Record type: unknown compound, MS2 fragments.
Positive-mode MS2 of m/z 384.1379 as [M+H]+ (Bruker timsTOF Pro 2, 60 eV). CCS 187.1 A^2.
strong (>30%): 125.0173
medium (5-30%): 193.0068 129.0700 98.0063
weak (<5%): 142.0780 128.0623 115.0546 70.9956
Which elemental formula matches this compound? C20H21N3O3S
Which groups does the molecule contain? amide; benzene ring; thiazole; pyrimidine
Annotated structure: CCC1(CNC(=O)c2cnc3scc(C)n3c2=O)OCCc2ccccc21
